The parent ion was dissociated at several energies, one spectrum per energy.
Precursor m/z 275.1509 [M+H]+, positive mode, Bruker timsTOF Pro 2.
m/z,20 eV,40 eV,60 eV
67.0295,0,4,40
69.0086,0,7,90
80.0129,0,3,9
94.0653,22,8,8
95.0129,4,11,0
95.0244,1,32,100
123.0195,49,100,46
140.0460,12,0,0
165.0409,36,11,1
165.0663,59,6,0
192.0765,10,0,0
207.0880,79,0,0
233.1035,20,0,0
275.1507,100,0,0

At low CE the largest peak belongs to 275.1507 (C14H19N4O2+); by high CE, 95.0244 (C4H3N2O+) is largest.
{"fragments": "233.1035 C11H13N4O2+, 207.0880 C9H11N4O2+, 165.0409 C6H5N4O2+, 95.0244 C4H3N2O+, 69.0086 C2HN2O+, 67.0295 C3H3N2+", "formula": "C14H18N4O2", "smiles": "CCCn1nc(-c2nc(C3CC3(C)C)no2)ccc1=O", "name": "6-[3-(2,2-dimethylcyclopropyl)-1,2,4-oxadiazol-5-yl]-2-propyl-2,3-dihydropyridazin-3-one"}
